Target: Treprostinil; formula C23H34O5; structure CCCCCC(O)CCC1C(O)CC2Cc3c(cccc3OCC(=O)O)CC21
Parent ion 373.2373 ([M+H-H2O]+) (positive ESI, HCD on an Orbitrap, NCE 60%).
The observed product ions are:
145.065 999
67.054 969
157.065 930
197.097 918
81.070 711
95.086 702
169.065 696
156.057 587
107.049 561
215.071 537
141.070 506
131.049 497
171.081 450
55.054 435
129.070 426
165.070 370
203.071 356
159.081 265
183.081 255
79.054 246
